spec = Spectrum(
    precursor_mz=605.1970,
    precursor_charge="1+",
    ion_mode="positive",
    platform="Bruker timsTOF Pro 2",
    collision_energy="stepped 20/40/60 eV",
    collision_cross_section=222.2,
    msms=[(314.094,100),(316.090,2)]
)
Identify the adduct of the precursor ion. [2M+Na]+
Neutral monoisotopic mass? 291.1041
Molecular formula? C14H17N3O2S
